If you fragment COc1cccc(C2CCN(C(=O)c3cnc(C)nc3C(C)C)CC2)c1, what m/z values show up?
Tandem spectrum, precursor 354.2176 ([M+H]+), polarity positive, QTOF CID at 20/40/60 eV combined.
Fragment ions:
# Peak m/z	Abundance	assignment
354.2185	100	C21H28N3O2+
163.0876	22	C9H11N2O+
192.1393	21	C12H18NO+
165.1032	13	C9H13N2O+
94.0659	7	C6H8N+
190.1236	6	C12H16NO+
96.0816	5	C6H10N+
124.0765	5
122.0624	3
121.0677	3
CCS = 195.8
